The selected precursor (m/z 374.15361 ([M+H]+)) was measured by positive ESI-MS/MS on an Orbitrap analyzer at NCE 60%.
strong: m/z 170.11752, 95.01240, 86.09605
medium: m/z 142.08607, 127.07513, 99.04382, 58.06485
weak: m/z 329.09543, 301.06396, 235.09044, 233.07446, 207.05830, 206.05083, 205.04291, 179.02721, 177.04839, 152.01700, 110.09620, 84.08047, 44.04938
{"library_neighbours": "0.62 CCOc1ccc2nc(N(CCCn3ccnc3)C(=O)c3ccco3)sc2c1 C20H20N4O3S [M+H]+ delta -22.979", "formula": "C19H23N3O3S", "fragments": "207.05830 C10H11N2OS+; 205.04291 C10H9N2OS+; 95.01240 C5H3O2+; 86.09605 C5H12N+; 58.06485 C3H8N+", "diagnostic_ions": "58.06485 = dimethyliminium", "smiles": "CCOc1cccc2sc(N(CCCN(C)C)C(=O)c3ccco3)nc12"}
